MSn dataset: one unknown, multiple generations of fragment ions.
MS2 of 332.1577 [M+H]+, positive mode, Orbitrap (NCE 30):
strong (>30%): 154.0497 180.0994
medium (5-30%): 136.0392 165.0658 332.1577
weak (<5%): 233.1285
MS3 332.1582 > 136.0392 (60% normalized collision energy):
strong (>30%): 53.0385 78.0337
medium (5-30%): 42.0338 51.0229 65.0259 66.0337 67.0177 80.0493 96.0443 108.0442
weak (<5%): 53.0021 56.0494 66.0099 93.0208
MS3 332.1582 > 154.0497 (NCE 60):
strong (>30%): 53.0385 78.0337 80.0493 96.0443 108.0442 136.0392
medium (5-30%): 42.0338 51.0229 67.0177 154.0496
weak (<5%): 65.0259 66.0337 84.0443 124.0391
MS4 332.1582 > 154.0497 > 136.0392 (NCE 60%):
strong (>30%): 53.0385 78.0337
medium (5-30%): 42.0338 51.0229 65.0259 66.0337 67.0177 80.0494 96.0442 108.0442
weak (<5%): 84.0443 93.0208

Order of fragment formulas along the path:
C15H21F3N3O2+ -(C8H15F3N2)-> C7H6NO2+
1. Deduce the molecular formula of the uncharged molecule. C15H20F3N3O2
2. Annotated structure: Cn1cccc(C(=O)NCC2CCN(CC(F)(F)F)CC2)c1=O
